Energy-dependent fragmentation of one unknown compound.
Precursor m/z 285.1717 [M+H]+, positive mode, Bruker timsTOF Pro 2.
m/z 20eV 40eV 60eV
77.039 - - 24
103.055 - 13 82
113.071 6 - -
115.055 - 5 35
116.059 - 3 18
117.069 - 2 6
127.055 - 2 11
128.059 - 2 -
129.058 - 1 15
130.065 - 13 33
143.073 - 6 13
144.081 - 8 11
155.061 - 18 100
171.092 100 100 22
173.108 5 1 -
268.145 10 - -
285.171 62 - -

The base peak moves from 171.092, C11H11N2+, at the lowest energy to 155.061, C10H7N2+, at the highest.
What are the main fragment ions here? 171.092 C11H11N2+, 155.061 C10H7N2+, 144.081 C10H10N+, 143.073 C10H9N+, 130.065 C9H8N+, 129.058 C9H7N+, 127.055 C10H7+, 115.055 C9H7+. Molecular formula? C16H20N4O. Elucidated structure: Cn1cc(-c2cccc(CN3CCC(C(N)=O)C3)c2)cn1. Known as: 1-{[3-(1-methyl-1H-pyrazol-4-yl)phenyl]methyl}pyrrolidine-3-carboxamide.
